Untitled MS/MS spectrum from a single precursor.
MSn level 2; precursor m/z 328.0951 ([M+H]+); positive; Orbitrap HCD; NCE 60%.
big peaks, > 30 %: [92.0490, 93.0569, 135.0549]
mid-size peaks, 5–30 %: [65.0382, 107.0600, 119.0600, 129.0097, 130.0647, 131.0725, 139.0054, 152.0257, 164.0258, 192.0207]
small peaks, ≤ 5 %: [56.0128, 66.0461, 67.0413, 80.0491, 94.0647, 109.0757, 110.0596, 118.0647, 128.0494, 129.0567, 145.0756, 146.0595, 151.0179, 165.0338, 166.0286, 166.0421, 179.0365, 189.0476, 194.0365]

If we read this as [M+H]+, the neutral should be 328.0951 - 1.0073 = 327.0878 Da.
Taking C16H14ClN5O from the 36 candidates at 5 ppm (-2.6 ppm error, RDBE 12).
Identify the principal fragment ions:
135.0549 C7H7N2O+, loss of C9H8ClN3
119.0600 C7H7N2+, loss of C9H8ClN3O
109.0757 C6H9N2+, loss of C10H6ClN3O
107.0600 C6H7N2+, loss of C10H8ClN3O
94.0647 C6H8N+, loss of C10H7ClN4O
93.0569 C6H7N+, loss of C10H8ClN4O
92.0490 C6H6N+, loss of C10H9ClN4O
80.0491 C5H6N+, loss of C11H9ClN4O
This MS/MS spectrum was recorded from Cc1c(C(=O)NCc2cccnc2)nnn1-c1cccc(Cl)c1, which has the formula C16H14ClN5O.
